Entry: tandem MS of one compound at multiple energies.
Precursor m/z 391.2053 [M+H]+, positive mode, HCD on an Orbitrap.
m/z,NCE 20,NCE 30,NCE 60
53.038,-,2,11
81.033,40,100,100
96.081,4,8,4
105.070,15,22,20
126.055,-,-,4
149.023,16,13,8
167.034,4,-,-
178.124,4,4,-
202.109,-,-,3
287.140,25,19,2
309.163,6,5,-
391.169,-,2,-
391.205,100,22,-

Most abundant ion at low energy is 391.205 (C21H31N2O3S+); at high energy it is 81.033 (C5H5O+).
{"fragments": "81.033 C5H5O+, 53.038 C4H5+", "formula": "C21H30N2O3S", "smiles": "Cc1cc(C)c(C)c(S(=O)(=O)NCC2CCN(Cc3ccco3)CC2)c1C"}
